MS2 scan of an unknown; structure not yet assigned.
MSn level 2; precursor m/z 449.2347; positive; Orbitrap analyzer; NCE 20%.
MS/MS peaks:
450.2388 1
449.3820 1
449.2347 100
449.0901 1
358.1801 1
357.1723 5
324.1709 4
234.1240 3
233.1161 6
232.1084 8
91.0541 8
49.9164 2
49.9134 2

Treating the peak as [M+H]+ leaves a neutral of 449.2347 - 1.0073 = 448.2274 Da.
Accurate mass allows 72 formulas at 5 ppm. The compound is C26H29FN4O2 (-0.1 ppm, 14 rings plus double bonds).
Assigned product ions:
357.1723 C19H22FN4O2+, loss of toluene (C7H8)
324.1709 C19H22N3O2+, loss of C7H8FN
233.1161 C12H15N3O2+, loss of C14H15FN
232.1084 C12H14N3O2+, loss of C14H16FN
91.0541 C7H7+, loss of C19H23FN4O2; benzyl/tropylium
These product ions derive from CC(C)c1nc2c(c(=O)n1CC(=O)NCc1ccc(F)cc1)CCN(Cc1ccccc1)C2, molecular formula C26H29FN4O2.
